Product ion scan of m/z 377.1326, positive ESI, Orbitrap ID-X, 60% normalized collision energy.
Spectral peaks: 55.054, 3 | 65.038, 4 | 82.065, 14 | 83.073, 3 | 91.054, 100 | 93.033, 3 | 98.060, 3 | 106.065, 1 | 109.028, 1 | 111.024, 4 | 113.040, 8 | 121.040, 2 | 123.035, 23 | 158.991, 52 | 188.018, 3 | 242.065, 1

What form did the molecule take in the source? [M+H]+. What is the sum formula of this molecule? C19H21FN2O3S. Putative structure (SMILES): c1cccc(CNC(=O)C2CCN(S(=O)(=O)c3ccccc3F)CC2)c1.
